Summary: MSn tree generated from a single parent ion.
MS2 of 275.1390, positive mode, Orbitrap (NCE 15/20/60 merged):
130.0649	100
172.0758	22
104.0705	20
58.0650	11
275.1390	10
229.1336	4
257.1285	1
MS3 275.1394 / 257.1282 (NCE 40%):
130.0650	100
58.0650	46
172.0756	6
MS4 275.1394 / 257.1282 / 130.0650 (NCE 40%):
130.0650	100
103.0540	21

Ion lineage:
C15H19N2O3+, minus H2O gives C15H17N2O2+, minus C6H9NO2 gives C9H8N+
Which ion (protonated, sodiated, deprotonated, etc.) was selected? [M+H]+
Assigned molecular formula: C15H18N2O3
What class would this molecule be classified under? Amino acids, peptides, and analogues
Best-matching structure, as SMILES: CCC(NC(=O)CCc1c[nH]c2ccccc12)C(=O)O
